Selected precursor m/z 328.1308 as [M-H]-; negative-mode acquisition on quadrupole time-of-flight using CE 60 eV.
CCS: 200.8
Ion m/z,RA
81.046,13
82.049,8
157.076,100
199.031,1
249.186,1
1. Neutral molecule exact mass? 329.1376
2. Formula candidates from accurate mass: C17H19N3O4 (+1.6 ppm), C17H22ClF2NO (+6.9 ppm), C14H23N3O4S (-8.7 ppm); 45 CHNOPSFCl formulas within 10 ppm
3. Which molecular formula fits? C17H19N3O4
4. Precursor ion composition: C17H18N3O4-
5. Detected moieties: carboxylic acid, amide, benzene ring, morpholine, pyrazole
6. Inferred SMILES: c1nn(-c2ccc(C(=O)N3CCOCC3CC(=O)O)cc2)cc1C
7. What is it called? 2-{4-[4-(4-methyl-1H-pyrazol-1-yl)benzoyl]morpholin-3-yl}acetic acid
